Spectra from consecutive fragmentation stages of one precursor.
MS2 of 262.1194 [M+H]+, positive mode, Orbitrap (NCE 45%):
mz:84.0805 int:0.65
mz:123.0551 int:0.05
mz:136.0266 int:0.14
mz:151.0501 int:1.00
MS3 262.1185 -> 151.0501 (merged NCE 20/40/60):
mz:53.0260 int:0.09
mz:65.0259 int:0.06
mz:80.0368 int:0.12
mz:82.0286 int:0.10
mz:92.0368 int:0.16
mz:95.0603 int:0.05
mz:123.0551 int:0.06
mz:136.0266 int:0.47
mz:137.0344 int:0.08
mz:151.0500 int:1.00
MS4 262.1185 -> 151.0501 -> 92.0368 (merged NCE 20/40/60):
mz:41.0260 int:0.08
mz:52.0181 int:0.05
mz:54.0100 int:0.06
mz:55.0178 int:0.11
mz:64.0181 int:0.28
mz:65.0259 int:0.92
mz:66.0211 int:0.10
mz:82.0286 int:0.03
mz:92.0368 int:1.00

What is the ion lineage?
C13H16N3O3+ -(C6H9NO)-> C7H7N2O2+ -(C2H3O2)-> C5H4N2+
Formula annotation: C13H15N3O3. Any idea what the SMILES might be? COc1ncccc1N1C(=O)N2CCCC2(C)C1=O.
